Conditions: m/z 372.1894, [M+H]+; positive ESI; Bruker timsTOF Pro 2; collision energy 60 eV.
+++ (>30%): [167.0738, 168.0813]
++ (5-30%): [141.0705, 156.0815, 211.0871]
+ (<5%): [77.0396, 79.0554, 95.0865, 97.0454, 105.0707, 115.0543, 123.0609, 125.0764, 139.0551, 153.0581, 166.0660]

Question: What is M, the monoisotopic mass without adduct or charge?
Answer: 371.1809
Question: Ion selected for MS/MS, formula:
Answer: C21H24F2N3O+
Question: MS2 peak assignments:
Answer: 211.0871 C13H11N2O+; 168.0813 C12H10N+; 167.0738 C9H10FNO+
Question: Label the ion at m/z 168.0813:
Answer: C12H10N+
Question: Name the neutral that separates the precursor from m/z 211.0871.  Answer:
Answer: C8H13F2N
Question: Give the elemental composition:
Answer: C21H23F2N3O
Question: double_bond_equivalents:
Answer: 11
Question: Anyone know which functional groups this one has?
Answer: urea, benzene ring, pyridine
Question: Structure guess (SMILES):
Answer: O=C(NCc1cccc(-c2ccccn2)c1)NC1CCC2(CC1)CC2(F)F
